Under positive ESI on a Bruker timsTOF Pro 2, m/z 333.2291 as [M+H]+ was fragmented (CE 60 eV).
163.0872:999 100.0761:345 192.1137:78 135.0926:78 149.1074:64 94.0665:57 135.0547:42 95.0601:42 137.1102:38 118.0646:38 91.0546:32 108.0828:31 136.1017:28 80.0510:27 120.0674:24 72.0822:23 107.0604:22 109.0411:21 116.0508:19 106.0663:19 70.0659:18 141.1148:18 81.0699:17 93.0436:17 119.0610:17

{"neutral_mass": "332.2212", "candidate_formulas": "C15H29FN4O3 (-1.6 ppm), C18H28N4O2 (+1.8 ppm), C16H33N2O3P (-3.2 ppm), C17H32O6 (+5.8 ppm), C15H32N4O2S (-8.3 ppm); 16 CHNOPSFCl formulas within 10 ppm", "formula": "C18H28N4O2", "precursor_ion": "C18H29N4O2+", "fragments": "192.1137 C10H14N3O+; 163.0872 C9H11N2O+; 100.0761 C5H10NO+", "groups": "amide; tertiary amine; morpholine; pyrrolidine; pyrazole", "smiles": "Cn1nc2c(c1C(=O)N1CCC(CN3CCOCC3)C1)CCCC2"}
